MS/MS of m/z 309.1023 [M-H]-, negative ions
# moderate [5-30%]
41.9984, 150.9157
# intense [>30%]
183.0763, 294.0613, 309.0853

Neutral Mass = 310.1100
Candidate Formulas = C11H20F2N4S2 (-0.5 ppm), C11H20FN2O5P (+0.6 ppm), C13H18N4O3S (-1.2 ppm), C7H17F3N4O6 (-1.4 ppm), C13H16ClFN6 (-4.3 ppm); 21 CHNOPSFCl formulas within 5 ppm
Formula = C13H18N4O3S
Name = N-(oxan-4-yl)-3-oxo-4-(1,3-thiazol-2-yl)piperazine-1-carboxamide
Smiles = O=C(NC1CCOCC1)N1CCN(c2nccs2)C(=O)C1
Instrument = Orbitrap ID-X
Collision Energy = stepped or merged NCE 20/30/60
